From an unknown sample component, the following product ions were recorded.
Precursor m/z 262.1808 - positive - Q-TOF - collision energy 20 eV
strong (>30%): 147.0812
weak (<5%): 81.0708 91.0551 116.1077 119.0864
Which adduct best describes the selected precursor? [M+H]+
Deduce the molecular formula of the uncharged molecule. C16H23NO2
Canonical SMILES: OC1CCC(NC2CCCOc3ccccc32)CC1
Compound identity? 4-[(2,3,4,5-tetrahydro-1-benzoxepin-5-yl)amino]cyclohexan-1-ol
